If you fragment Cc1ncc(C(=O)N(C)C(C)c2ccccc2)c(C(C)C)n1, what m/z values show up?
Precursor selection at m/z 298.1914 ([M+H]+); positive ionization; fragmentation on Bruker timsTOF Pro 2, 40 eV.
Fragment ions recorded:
moz <- c(77.039, 79.055, 94.066, 96.082, 103.055, 105.071, 121.077, 133.077, 136.076, 153.103, 163.087, 165.103, 178.098, 194.130)
height <- c(9, 10, 29, 25, 10, 100, 16, 12, 8, 9, 39, 7, 21, 12)
Collision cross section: 172.8
